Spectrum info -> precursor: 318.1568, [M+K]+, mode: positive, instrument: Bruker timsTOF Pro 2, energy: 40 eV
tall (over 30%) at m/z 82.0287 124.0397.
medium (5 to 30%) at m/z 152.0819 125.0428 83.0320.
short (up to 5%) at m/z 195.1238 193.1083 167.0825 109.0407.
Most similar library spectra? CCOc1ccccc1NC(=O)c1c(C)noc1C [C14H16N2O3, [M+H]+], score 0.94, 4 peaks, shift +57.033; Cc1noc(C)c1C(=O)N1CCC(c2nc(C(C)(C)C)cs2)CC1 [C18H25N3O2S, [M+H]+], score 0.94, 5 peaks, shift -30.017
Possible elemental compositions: C10H26ClN7 (-0.6 ppm), C15H25N3O2 (-3.7 ppm), C13H24F3N3 (+5.0 ppm), C11H21N9 (+5.9 ppm); 8 CHNOPSFCl formulas within 10 ppm
Composition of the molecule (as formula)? C15H25N3O2
Inferred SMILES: CCn1nc(C)c(CNC(=O)C(C)(O)C2CCC2)c1C
